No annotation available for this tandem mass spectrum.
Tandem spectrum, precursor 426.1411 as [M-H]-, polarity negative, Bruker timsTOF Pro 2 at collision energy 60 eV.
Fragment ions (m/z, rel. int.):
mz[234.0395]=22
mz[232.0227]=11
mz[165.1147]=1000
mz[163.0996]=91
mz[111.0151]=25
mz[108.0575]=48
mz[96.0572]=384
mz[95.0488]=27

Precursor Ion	C21H21FN5O2S-
Formula	C21H22FN5O2S
Rdbe	13
Groups	amide; benzene ring; piperidine; thiophene; aryl fluoride
Smiles	Cc1nc(C2CCCN(C(=O)c3sc(NC(=O)c4cccc(F)c4)cc3C)C2)n[nH]1
Name	3-fluoro-N-{4-methyl-5-[3-(5-methyl-1H-1,2,4-triazol-3-yl)piperidine-1-carbonyl]thiophen-2-yl}benzamide
